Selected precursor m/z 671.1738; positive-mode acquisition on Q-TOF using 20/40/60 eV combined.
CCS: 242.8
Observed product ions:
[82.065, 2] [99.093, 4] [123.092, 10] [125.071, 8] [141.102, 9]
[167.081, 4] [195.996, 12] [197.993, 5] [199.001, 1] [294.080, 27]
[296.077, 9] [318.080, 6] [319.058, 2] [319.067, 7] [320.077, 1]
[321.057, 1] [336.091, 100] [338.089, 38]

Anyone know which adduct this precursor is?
[2M+H]+
Monoisotopic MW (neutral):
335.0837
Proposed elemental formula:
C16H15ClFN3O2
Which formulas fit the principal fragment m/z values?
336.091 C16H16ClFN3O2+; 141.102 C7H13N2O+; 123.092 C7H11N2+
Groups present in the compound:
amide, lactam, benzene ring, indole, pyrrolidine, aryl fluoride, aryl chloride
Report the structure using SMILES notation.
O=C1CC2CCC(CN1)N2C(=O)c1[nH]c2ccc(F)cc2c1Cl
